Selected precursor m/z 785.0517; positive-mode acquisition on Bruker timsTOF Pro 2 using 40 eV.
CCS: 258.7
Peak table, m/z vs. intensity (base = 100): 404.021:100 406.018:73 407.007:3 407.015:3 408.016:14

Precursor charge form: [2M+Na]+. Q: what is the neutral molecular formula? C13H17Cl2N3O4S.
